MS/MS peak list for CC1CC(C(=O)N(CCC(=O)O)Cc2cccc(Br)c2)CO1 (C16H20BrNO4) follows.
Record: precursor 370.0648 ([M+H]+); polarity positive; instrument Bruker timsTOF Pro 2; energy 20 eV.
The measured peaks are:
| Mass | INTENSITY |
| :-: | :-: |
| 83.050 | 4 |
| 113.060 | 9 |
| 168.965 | 27 |
| 184.097 | 6 |
| 197.992 | 29 |
| 200.092 | 12 |
| 240.002 | 10 |
| 258.013 | 100 |
| 310.045 | 5 |
| 352.055 | 23 |
| 370.065 | 46 |
